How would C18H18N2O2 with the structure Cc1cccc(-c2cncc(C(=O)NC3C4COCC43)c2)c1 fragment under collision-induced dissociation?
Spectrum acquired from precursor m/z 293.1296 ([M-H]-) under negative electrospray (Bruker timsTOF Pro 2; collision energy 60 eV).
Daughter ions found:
dominant (over 30%)	168.082 [C12H10N-]
intermediate (5 to 30%)	156.082 [C11H10N-]	208.114
